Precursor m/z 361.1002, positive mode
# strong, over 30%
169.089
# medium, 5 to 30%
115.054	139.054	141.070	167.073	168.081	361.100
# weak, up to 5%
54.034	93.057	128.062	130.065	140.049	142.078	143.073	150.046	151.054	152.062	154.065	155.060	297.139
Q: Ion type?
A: [M+H]+
Q: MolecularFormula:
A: C21H16N2O2S
Q: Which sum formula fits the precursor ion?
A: C21H17N2O2S+
Q: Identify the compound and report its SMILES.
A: O=S(=O)(Nc1ccc(-c2ccccc2)cc1)c1cccc2cccnc12
Q: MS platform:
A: Orbitrap ID-X, MSn scans merged into one pseudo-MS2
Q: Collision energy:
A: stepped or merged NCE 20/30/40/60
